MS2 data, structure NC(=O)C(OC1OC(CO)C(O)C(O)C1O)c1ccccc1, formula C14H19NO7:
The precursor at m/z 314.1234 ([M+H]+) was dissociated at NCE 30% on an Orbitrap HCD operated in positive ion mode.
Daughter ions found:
strong (>30%): 106.0649 [C7H8N+] 134.0599 [C8H8NO+]
weak (<5%): 152.0703 [C8H10NO2+]
